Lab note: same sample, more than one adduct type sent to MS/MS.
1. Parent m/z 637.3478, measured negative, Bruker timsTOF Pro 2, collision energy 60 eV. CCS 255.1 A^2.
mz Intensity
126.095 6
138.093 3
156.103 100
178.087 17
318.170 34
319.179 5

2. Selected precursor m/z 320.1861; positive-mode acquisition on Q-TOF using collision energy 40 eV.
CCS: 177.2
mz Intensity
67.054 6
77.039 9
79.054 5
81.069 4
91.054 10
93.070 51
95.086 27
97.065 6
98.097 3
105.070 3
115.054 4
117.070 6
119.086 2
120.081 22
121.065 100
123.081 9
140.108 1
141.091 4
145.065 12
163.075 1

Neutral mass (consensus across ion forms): 319.1775 from 637.3478 as [2M-H]-, 319.1788 from 320.1861 as [M+H]+
Neutral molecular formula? C18H25NO4
Fragment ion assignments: from the [M+H]+ precursor, 145.065 C10H9O+; 121.065 C8H9O+; 120.081 C8H10N+; 95.086 C7H11+; 93.070 C7H9+
Predicted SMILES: O1CCC(CCC(=O)NC(CC(=O)O)c2ccccc2C)CC1
What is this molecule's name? 3-(2-methylphenyl)-3-[3-(oxan-4-yl)propanamido]propanoic acid
